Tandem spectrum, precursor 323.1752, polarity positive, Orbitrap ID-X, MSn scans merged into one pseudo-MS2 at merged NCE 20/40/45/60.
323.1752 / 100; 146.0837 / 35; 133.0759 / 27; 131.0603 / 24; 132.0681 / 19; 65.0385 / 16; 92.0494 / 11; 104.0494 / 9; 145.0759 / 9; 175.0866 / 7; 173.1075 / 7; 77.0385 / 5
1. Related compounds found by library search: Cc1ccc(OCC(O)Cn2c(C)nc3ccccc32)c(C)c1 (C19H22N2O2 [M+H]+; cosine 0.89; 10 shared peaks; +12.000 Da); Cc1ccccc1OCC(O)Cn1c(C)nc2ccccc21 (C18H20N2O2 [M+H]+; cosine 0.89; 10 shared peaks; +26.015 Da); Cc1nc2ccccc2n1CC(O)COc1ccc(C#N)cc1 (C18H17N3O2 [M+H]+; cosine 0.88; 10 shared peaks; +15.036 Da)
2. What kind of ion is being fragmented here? [M+H]+
3. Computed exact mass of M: 322.1681
4. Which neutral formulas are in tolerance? C20H22N2O2 (-0.6 ppm), C11H24FN6O2P (-1.0 ppm), C13H22N8S (-2.8 ppm), C17H23FN2O3 (-4.2 ppm); 14 CHNOPSFCl formulas within 5 ppm
5. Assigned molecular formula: C20H22N2O2
6. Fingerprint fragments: 77.0385 = phenyl
7. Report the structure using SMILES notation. c1ccc2nc(C)n(CC(O)COc3ccc4c(c3)CCC4)c2c1
8. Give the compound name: 3-indan-5-yloxy-1-(2-methylbenzimidazolyl)propan-2-ol
